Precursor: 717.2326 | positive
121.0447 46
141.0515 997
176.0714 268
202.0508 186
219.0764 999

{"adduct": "[2M+H]+", "formula": "C19H16F2N2O3", "fragments": "219.0764 C11H11N2O3+; 141.0515 C8H7F2+; 121.0447 C8H6F+", "smiles": "CC(NC(=O)c1ccc(N2C(=O)CCC2=O)cc1)c1ccc(F)cc1F", "instrument": "Bruker timsTOF Pro 2", "collision_energy": "60 eV", "ccs": "254.3"}
